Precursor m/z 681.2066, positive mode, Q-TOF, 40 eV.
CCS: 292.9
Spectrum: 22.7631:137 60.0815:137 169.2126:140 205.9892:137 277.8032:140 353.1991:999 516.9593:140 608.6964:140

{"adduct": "[2M+H]+", "neutral_mass": "340.0994", "formula": "C17H16N4O2S", "smiles": "Cc1sc(NC(=O)c2ccn(-c3ccccc3)n2)c(C(N)=O)c1C"}
